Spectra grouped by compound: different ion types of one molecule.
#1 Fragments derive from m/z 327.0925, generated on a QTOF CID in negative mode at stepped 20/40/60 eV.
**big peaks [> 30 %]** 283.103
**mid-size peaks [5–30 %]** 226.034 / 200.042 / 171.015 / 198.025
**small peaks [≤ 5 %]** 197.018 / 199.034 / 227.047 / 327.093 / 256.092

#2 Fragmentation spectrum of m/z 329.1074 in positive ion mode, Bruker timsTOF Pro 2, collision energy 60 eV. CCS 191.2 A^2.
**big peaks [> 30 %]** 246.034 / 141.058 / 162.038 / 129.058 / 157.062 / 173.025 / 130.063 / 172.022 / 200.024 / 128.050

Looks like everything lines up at 328.0998 from 327.0925 as [M-H]-, 328.1001 from 329.1074 as [M+H]+ neutral.
Formula	C16H16N4O2S
Fragments	from the [M-H]- precursor, 283.103 C15H15N4S-
Smiles	CCC(C)n1ncc2c(C(=O)O)cc(C=Cc3cncs3)nc21
Name	1-(butan-2-yl)-6-[2-(1,3-thiazol-5-yl)ethenyl]-1H-pyrazolo[3,4-b]pyridine-4-carboxylic acid
